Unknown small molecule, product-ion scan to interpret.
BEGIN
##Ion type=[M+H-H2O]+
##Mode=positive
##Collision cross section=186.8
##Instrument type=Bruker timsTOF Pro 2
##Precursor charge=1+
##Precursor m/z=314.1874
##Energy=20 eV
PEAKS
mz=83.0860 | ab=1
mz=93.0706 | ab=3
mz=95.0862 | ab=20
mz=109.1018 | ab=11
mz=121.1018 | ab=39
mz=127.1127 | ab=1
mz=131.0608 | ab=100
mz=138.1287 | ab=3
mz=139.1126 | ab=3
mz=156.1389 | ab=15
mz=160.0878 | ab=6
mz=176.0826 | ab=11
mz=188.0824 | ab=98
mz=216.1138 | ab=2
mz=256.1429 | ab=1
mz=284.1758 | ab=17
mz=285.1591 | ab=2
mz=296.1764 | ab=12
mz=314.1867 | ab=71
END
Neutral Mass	331.1896
Precursor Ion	C18H24N3O2+
Fragments	188.0824 C10H10N3O+, 131.0608 C8H7N2+, 121.1018 C9H13+
Formula	C18H25N3O3
Rdbe	8
Groups	amide; alcohol; aniline nitrogen; nitrile; benzene ring
Smiles	CC(C)(CNC(=O)CNc1ccc(C#N)cc1)C1(O)CCOCC1
